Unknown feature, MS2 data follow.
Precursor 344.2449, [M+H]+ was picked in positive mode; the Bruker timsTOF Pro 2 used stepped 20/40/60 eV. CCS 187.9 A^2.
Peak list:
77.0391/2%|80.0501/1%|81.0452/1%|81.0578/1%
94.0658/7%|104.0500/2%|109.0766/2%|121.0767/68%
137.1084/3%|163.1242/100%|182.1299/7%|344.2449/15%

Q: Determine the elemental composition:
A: C19H29N5O
Q: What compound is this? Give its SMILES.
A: CCn1nc(C)c(CC(=O)NC2CCCc3cn(C(C)C)nc32)c1C
